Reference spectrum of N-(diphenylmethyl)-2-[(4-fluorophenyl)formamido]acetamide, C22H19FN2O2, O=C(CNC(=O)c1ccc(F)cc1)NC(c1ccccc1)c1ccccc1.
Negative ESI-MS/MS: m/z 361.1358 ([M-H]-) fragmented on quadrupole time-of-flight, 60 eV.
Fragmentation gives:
95.0303 100 C6H4F-
102.0349 44 C7H4N-
167.0863 39 C13H11-
165.0699 33 C13H9-
134.0410 16 C8H5FN-
150.0358 14 C8H5FNO-
77.0395 11 C6H5-
114.0340 11 C8H4N-
98.0125 10 C3H2N2O2-
192.0821 8 C14H10N-
123.0243 5
138.0366 4 C7H5FNO-
103.0187 3 C7H3O-
